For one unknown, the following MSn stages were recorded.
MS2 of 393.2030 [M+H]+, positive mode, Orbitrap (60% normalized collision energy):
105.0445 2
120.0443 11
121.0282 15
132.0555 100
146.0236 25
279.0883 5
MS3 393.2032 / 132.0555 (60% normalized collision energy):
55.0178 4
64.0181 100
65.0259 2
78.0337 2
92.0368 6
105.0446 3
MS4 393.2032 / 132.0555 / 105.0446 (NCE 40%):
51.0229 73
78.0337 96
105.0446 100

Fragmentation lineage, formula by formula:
C21H25N6O2+, minus C14H19N3O2 gives C7H6N3+, minus CHN gives C6H5N2+
{"formula": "C21H24N6O2", "smiles": "CCN1CCN(C(=O)c2ccc(NC(=O)c3nc(C)nc4[nH]ccc34)cc2)CC1"}
